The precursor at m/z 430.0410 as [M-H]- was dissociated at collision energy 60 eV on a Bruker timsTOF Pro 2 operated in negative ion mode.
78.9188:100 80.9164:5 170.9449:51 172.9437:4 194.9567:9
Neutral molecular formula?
C19H18BrN3O4
What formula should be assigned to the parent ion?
C19H17BrN3O4-
Ring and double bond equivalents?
12
Best-matching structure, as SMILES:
CC(C)Oc1ccc(-c2nonc2NC(=O)COc2ccc(Br)cc2)cc1
Any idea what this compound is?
2-(4-bromophenoxy)-N-{4-[4-(propan-2-yloxy)phenyl]-1,2,5-oxadiazol-3-yl}acetamide
